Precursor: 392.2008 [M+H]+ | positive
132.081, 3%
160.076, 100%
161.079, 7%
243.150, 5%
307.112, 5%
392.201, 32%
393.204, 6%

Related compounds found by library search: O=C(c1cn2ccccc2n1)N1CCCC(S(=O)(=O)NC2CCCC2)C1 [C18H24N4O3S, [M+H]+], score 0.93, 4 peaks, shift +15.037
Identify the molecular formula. C20H29N3O3S
Identify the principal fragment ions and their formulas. 307.112 C15H19N2O3S+, 243.150 C15H19N2O+, 160.076 C10H10NO+
Interpret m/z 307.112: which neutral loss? C5H11N
Structure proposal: CN1CCc2ccc(C(=O)N3CCCC(S(=O)(=O)NC4CCCC4)C3)cc21
Instrument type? Bruker timsTOF Pro 2
Collision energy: 20 eV
Collision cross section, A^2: 193.6
